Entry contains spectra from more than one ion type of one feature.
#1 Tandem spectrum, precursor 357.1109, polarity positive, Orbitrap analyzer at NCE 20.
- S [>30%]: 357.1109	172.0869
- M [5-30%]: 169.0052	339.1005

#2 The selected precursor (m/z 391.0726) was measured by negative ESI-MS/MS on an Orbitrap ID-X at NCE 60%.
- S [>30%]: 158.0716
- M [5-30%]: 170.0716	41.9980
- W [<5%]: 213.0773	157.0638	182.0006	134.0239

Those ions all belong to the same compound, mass 356.1036 from 357.1109 as [M+H]+, 356.1032 from 391.0726 as [M+Cl]-.
FORMULA: C18H17ClN4O2
FRAGMENTS: from the [M+Cl]- precursor, 213.0773 C11H9N4O-, 170.0716 C10H8N3-, 158.0716 C9H8N3-, 157.0638 C9H7N3-, 41.9980 CNO-
SMILES: COc1cc(Cl)cc(C(=O)NCCc2nc(-c3ccccc3)n[nH]2)c1
